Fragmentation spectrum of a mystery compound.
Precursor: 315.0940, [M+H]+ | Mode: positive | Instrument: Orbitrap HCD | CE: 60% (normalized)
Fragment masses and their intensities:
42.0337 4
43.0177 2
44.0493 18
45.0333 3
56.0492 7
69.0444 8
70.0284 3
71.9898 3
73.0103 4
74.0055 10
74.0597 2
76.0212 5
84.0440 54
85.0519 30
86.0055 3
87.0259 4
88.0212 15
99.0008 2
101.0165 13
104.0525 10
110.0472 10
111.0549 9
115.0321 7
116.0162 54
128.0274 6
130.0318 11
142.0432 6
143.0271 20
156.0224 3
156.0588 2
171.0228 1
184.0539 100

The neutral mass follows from [M+H]+ as 315.0940 - 1.0073 = 314.0867 Da.
With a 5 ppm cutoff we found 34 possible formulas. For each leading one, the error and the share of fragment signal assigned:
C12H18N4O2S2 -1.3 ppm, 100%
C9H16F2N4O4S +2.2 ppm, 100%
C9H19FN4O3S2 -4.9 ppm, 76%
Tied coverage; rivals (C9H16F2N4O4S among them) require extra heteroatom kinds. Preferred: C12H18N4O2S2, -1.3 ppm, RDBE 6.
Subformula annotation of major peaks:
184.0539 C7H10N3OS+, loss of C5H9NOS
143.0271 C5H7N2OS+, loss of C7H12N2OS
116.0162 C4H6NOS+, loss of C8H13N3OS
84.0440 C4H6NO+, loss of C8H13N3OS2
44.0493 C2H6N+, loss of C10H13N3O2S2
Parts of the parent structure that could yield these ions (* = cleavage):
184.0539 *C1CN(c2nc(C)ns2)CCO1
84.0440 *C1CN(*)CCO1
Structure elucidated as Cc1nsc(N2CCOC(C(=O)N3CCSCC3)C2)n1; its formula is C12H18N4O2S2.
